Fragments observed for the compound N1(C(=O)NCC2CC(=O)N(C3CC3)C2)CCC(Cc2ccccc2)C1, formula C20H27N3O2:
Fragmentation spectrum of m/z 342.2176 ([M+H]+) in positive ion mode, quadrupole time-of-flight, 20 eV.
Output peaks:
• [91.055,60]
• [117.071,51]
• [143.086,131]
• [145.102,690]
• [160.113,125]
• [162.128,148]
• [181.098,255]
• [188.107,999]
• [202.159,31]
• [271.145,22]
• [342.219,255]
Ion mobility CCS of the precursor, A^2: 184.2
